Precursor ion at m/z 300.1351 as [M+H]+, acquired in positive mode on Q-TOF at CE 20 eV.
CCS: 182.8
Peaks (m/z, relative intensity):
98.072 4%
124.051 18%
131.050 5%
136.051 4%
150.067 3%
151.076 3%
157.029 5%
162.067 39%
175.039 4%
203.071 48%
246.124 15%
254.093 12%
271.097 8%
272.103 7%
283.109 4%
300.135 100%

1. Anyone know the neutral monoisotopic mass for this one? 299.1270
2. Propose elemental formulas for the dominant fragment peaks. 271.097 C14H13N3O3+; 254.093 C14H12N3O2+; 203.071 C12H11O3+; 162.067 C8H8N3O+; 124.051 C5H6N3O+
3. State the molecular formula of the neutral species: C16H17N3O3
4. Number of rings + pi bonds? 10
5. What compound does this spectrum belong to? 8-ethoxy-N-(1-methyl-1H-pyrazol-4-yl)-2H-chromene-3-carboxamide
6. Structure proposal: c1nn(C)cc1NC(=O)C1=Cc2cccc(OCC)c2OC1
